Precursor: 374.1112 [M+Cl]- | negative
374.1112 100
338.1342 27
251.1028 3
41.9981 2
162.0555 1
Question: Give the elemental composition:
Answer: C15H21N3O6
Question: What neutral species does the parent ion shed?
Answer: ClH (hydrogen chloride) to 338.1342
Question: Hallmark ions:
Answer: 41.9981 = cyanate
Question: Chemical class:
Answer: Benzoic acids and derivatives
Question: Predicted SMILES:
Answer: O=C(NCCO)c1cc(C(=O)NCCO)cc(C(=O)NCCO)c1
Question: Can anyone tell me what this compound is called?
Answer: LM 22A4
Question: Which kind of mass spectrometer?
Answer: Orbitrap ID-X
Question: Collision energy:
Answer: NCE 20/30/60 merged
